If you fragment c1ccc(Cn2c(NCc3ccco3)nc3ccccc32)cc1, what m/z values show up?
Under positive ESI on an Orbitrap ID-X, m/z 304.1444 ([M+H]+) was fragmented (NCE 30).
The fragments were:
| mass/charge | Abundance |
| ----- | ----- |
| 81.0331 | 100 |
| 91.0539 | 21 |
| 304.1449 | 11 |
| 236.1185 | 5 |
| 223.1105 | 4 |
| 213.0897 | 3 |
| 171.0803 | 3 |
| 53.0383 | 2 |
